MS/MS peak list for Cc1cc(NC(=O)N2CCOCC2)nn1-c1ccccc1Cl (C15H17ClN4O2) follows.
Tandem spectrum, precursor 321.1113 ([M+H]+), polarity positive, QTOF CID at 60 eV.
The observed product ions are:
88.0761 23 C4H10NO+
111.0000 15 C6H4Cl+
128.0501 25
129.0572 15
130.0631 100
131.0714 62
138.0110 21
151.0188 15
152.0266 13
155.0611 43 C10H7N2+
156.0673 37 C10H8N2+
158.0477 14
164.0269 78
165.0237 45
167.0377 25
170.0719 23 C10H8N3+
171.0792 19
191.0373 13 C10H8ClN2+
194.0118 13
234.0435 32 C11H9ClN3O+
